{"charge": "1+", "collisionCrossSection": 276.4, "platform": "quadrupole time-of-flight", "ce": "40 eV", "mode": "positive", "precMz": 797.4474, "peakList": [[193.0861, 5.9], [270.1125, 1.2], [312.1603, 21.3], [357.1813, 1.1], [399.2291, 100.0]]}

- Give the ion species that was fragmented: [2M+H]+
- Top-ranked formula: C23H30N2O4
- Functional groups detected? amide, methoxy, tertiary amine, benzene ring, morpholine
- 2D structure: COc1ccc(C(=O)Nc2cc(CN3CCOCC3)ccc2C)c(OC(C)C)c1
